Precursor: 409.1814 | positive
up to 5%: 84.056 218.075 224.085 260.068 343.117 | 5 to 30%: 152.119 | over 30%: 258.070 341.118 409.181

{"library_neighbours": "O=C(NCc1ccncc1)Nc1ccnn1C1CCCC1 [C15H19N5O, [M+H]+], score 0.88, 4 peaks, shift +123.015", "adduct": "[M+H]+", "formula": "C21H24N6OS", "precursor_ion": "C21H25N6OS+", "smiles": "O=C(CSc1nc(C2CC2)n(-c2ccccc2)n1)Nc1ccnn1C1CCCC1", "instrument": "Bruker timsTOF Pro 2", "collision_energy": "20 eV", "ccs": "205.3"}
